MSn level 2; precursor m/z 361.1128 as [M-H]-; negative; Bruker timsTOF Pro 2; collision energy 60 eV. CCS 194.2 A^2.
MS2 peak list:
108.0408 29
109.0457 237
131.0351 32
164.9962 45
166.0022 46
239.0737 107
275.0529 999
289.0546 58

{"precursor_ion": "C19H19ClFN2O2-", "fragments": "289.0546 C15H11ClFN2O-; 109.0457 C7H6F-", "formula": "C19H20ClFN2O2", "smiles": "Cc1cc(C(=O)Nc2ccc(CN3CCOCC3)c(Cl)c2)ccc1F"}
